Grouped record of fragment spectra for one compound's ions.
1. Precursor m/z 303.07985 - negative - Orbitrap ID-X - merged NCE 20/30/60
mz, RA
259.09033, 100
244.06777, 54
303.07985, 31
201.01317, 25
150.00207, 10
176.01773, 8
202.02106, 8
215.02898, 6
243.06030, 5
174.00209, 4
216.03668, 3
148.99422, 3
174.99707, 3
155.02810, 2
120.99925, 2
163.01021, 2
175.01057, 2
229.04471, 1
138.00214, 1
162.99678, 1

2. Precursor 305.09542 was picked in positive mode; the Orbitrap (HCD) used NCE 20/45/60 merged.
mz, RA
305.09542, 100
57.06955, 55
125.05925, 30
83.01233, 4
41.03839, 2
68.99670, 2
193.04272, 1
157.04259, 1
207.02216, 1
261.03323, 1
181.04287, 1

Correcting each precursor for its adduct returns 304.0871 from 303.07985 as [M-H]-, 304.0881 from 305.09542 as [M+H]+.
FORMULA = C15H16N2O3S
FRAGMENTS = from the [M-H]- precursor, 259.09033 C14H15N2OS-, 244.06777 C13H12N2OS-, 215.02898 C11H7N2OS-, 202.02106 C10H6N2OS-, 201.01317 C10H5N2OS-
SMILES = CCCCc1c(O)nc2sc3cc(OC)ccc3n2c1=O
